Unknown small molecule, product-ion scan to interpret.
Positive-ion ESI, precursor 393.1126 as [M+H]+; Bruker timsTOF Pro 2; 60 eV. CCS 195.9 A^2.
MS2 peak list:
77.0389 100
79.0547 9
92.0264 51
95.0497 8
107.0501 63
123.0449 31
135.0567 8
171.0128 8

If [M+H]+ is correct, the neutral compound is 393.1126 - 1.0073 = 392.1053 Da.
formula_candidates=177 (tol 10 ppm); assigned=C18H20N2O6S; error=+2.8 ppm; rdbe=10
Given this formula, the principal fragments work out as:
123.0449 C7H7O2+, loss of C11H14N2O4S
107.0501 C7H7O+, loss of C11H14N2O5S
92.0264 C6H4O+, loss of C12H17N2O5S
79.0547 C6H7+, loss of C12H14N2O6S
77.0389 C6H5+, loss of C12H16N2O6S; phenyl
Fragment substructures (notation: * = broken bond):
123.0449 *OC(=O)c1ccc(*)cc1
107.0501 *c1ccc(OC)cc1
92.0264 *Oc1ccc(*)cc1
Structure: O=C(OC)c1ccc(NC(=O)CN(C)S(=O)(=O)c2ccc(OC)cc2)cc1 (C18H20N2O6S).
